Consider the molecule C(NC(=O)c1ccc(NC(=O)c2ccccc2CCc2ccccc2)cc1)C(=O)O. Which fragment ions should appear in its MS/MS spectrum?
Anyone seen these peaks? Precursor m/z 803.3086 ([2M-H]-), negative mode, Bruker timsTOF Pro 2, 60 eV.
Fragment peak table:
92.051 28 C6H6N-
100.004 6 C3H2NO3-
149.072 41 C8H9N2O-
179.084 3 C9H11N2O2-
206.097 4 C15H12N-
207.081 37 C15H11O-
300.140 61 C21H18NO-
357.162 100 C23H21N2O2-
401.150 61 C24H21N2O4-
Ion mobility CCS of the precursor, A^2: 283.5
